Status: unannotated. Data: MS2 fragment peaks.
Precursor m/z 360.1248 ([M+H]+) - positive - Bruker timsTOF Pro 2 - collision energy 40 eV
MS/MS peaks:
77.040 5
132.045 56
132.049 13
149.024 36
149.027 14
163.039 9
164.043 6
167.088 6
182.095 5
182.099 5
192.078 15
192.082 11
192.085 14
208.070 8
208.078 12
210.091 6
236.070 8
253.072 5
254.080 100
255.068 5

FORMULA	C19H21NO4S
SMILES	OC(=O)c1ccc(C(=O)Nc2cccc(CS(=O)C(C)(C)C)c2)cc1
